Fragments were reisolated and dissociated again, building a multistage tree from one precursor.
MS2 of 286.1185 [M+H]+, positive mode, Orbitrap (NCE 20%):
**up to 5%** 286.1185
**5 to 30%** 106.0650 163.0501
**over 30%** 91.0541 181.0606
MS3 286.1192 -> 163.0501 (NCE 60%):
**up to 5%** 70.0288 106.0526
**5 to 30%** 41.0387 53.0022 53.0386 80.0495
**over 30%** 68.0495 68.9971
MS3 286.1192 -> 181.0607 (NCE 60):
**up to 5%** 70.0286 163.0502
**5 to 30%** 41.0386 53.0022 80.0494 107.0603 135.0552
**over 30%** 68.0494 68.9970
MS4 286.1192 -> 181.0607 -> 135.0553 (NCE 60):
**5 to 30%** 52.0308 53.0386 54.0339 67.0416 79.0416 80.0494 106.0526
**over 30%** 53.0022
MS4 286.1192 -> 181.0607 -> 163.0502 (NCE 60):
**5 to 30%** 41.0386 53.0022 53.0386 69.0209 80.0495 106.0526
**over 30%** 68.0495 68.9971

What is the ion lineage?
C15H16N3O3+ -(C7H9NO)-> C8H7N2O2+
FORMULA: C15H15N3O3
SMILES: c1nc(C2CC2)[nH]c(=O)c1C(=O)NOCc1ccccc1
